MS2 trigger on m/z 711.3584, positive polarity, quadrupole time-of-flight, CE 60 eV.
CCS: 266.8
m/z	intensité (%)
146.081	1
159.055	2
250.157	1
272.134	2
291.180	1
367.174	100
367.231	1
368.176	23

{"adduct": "[2M+Na]+", "formula": "C18H24N4O3", "smiles": "COC1CC(COc2cccnc2)N(C(=O)c2cc(C(C)C)[nH]n2)C1"}
